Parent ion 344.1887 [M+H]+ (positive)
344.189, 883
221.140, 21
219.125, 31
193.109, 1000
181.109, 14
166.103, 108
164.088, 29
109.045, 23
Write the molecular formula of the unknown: C18H22FN5O
What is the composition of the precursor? C18H23FN5O+
Identified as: 6-{4-[(2-fluorophenyl)methyl]-1,4-diazepan-1-yl}-N-methylpyridazine-3-carboxamide
Annotation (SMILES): O=C(NC)c1ccc(N2CCCN(Cc3ccccc3F)CC2)nn1
Which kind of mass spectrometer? Bruker timsTOF Pro 2
Which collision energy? 20 eV
Collision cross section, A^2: 178.0
